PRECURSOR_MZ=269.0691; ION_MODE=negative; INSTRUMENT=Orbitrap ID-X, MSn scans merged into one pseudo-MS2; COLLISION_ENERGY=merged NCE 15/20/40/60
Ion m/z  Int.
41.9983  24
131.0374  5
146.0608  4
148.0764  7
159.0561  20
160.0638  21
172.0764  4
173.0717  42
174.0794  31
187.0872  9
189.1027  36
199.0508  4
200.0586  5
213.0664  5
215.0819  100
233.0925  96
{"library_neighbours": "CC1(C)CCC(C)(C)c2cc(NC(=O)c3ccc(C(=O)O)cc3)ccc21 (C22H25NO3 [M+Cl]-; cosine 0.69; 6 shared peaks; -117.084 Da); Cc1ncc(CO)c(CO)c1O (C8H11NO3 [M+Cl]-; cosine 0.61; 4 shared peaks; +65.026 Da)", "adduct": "[M+Cl]-", "neutral_mass": "234.1004", "formula": "C12H14N2O3", "fragments": "233.0925 C12H13N2O3-; 215.0819 C12H11N2O2-; 189.1027 C11H13N2O-; 174.0794 C10H10N2O-; 173.0717 C10H9N2O-", "smiles": "Cc1nc2onc(C)c2c(C)c1CCC(=O)O", "name": "3-{trimethyl-[1,2]oxazolo[5,4-b]pyridin-5-yl}propanoic acid"}
